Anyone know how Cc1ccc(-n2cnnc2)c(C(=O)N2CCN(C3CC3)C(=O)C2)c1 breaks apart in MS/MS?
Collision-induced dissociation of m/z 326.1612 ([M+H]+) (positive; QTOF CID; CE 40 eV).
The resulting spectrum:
(104.0505 7.5) [C7H6N+];
(130.0662 4.1) [C9H8N+];
(131.0625 4.0);
(144.0456 8.9) [C9H6NO+];
(159.0559 55.3);
(186.0668 100.0) [C10H8N3O+];
(202.0982 9.2)
CCS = 173.7
